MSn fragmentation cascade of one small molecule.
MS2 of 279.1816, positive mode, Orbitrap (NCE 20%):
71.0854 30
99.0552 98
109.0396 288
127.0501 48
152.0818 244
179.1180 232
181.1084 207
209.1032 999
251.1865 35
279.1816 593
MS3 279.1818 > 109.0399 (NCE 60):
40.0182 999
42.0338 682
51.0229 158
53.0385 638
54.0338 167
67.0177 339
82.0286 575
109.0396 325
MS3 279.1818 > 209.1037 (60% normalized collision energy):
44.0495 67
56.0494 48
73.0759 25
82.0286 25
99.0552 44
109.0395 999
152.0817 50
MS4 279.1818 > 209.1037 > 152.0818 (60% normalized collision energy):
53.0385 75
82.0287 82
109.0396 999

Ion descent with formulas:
C14H23N4O2+ -(C9H18N2O)-> C5H5N2O+
C14H23N4O2+ -(C5H10)-> C9H13N4O2+ -(C2H3NO)-> C7H10N3O+
1. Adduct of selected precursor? [M+H]+
2. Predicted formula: C14H22N4O2
3. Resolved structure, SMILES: CCC(CC)n1ncc(C(=O)N2CCNC(=O)C2)c1C
